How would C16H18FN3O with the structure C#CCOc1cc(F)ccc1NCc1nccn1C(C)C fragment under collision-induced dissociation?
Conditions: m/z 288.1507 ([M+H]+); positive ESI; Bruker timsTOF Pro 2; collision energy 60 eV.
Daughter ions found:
69.0452 5 C3H5N2+
81.0451 100 C4H5N2+
123.0925 2
138.0359 10 C7H5FNO+
CCS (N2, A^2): 165.5
